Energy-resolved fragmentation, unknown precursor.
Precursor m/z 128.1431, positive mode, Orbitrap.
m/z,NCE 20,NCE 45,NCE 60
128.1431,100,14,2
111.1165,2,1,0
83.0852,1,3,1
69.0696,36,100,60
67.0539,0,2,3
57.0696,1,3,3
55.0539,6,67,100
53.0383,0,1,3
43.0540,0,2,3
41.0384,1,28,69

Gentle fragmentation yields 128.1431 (C8H18N+) as the main ion, while stronger fragmentation makes 55.0539 (C4H7+) the main ion.
{"adduct": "[M+H]+", "fragments": "69.0696 C5H9+; 55.0539 C4H7+; 41.0384 C3H5+", "formula": "C8H17N", "smiles": "CCCC1CCCCN1", "name": "(S)-2-Propylpiperidine", "reported_from": "Conium maculatum, Aloe viguieri and 5 more"}
